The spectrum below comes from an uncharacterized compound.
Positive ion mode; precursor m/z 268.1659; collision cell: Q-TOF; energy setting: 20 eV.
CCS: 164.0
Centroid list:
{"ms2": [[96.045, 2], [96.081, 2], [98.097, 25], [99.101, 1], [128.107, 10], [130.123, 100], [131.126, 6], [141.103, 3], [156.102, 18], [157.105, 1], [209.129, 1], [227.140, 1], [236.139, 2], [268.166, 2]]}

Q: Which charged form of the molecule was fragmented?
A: [M+H]+
Q: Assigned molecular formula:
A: C13H21N3O3
Q: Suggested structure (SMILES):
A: COCC1CCCCN1C(=O)NCc1cnc(C)o1
